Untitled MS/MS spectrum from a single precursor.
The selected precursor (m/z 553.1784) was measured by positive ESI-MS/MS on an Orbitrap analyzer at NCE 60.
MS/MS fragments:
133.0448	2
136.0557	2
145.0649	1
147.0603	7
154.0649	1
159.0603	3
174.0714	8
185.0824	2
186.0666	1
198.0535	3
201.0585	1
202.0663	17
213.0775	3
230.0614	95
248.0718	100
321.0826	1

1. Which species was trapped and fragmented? [M+H]+
2. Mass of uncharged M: 552.1721
3. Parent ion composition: C30H23F2N6O3+
4. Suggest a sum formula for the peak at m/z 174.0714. C11H9FN+
5. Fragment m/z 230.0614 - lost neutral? C17H14FN5O
6. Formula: C30H22F2N6O3
7. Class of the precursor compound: Benzene and substituted derivatives / Anilides
8. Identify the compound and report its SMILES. Cc1ccc(C(=O)Nc2ccc(Oc3cc4cnn(C)c4cc3-c3cn[nH]c3)c(F)c2)c(=O)n1-c1ccc(F)cc1
9. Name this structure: Merestinib
